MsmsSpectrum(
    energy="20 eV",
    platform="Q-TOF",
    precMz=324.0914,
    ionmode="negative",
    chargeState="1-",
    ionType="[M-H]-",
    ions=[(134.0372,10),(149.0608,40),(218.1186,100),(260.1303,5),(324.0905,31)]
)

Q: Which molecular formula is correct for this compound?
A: C15H19NO5S
Q: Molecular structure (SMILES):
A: c1cc(C(=O)OC)ccc1S(=O)(=O)CC(=O)NC1CCCC1
